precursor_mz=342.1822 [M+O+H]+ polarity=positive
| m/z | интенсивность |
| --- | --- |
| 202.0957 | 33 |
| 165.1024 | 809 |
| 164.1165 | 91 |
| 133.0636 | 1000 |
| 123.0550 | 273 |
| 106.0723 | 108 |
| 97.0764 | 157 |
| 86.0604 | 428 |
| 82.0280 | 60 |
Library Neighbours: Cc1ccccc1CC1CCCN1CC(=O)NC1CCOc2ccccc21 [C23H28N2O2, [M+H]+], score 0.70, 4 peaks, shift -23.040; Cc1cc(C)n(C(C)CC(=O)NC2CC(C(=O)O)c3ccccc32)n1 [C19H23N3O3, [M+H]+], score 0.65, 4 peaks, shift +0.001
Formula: C19H23N3O2
Groups: amide, benzene ring, pyrrolidine, pyrazole
Smiles: Cc1n[nH]c(C)c1C1CCCN1C(=O)Cc1ccc2c(c1)CCO2
Name: 2-(2,3-dihydro-1-benzofuran-5-yl)-1-[2-(3,5-dimethyl-1H-pyrazol-4-yl)pyrrolidin-1-yl]ethan-1-one
Instrument: Bruker timsTOF Pro 2
Collision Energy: 40 eV
Ccs: 189.4
